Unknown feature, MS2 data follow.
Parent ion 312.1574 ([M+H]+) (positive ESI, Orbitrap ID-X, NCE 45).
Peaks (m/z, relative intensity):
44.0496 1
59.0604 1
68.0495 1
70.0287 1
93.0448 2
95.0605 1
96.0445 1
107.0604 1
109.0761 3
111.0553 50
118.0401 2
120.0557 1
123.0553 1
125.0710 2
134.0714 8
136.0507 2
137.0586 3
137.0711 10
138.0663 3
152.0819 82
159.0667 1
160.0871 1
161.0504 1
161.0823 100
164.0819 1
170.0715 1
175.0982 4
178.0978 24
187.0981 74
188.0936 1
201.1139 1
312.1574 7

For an [M+H]+ ion, the uncharged species has mass 312.1574 - 1.0073 = 311.1501 Da.
Candidates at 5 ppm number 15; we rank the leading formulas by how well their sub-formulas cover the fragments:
C12H18FN7O2 -1.5 ppm, 100%
C15H17N7O +2.1 ppm, 100%
C13H22N5O2P -3.2 ppm, 100%
Rather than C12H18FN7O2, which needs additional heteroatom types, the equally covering C15H17N7O is selected (+2.1 ppm, RDBE 11).
Working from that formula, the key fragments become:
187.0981 C10H11N4+, loss of C5H7N3O
178.0978 C9H12N3O+, loss of C6H6N4
161.0823 C8H9N4+, loss of C7H9N3O
152.0819 C7H10N3O+, loss of C8H8N4
111.0553 C5H7N2O+, loss of C10H11N5
Suggested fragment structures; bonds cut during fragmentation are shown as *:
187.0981 *CCN(CC*)c1ccn2nccc2n1
178.0978 *CCN(CC*)c1cc(OC)ncn1
111.0553 *c1cc(OC)ncn1
Formula C15H17N7O - structure COc1cc(N2CCN(c3ccn4nccc4n3)CC2)ncn1.
